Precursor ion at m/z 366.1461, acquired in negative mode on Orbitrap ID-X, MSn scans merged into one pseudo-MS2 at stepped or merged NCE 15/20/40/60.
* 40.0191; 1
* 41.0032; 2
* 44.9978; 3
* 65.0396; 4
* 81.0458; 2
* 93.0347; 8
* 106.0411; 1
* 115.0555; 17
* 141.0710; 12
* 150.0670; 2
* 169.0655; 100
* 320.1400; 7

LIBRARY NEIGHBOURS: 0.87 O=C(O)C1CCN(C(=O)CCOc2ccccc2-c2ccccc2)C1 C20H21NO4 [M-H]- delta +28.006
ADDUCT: [M+HCOO]-
FORMULA: C19H19N3O2
PRECURSOR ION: C20H20N3O4-
SMILES: Cc1cc(C(=O)NCCOc2ccccc2-c2ccccc2)n[nH]1
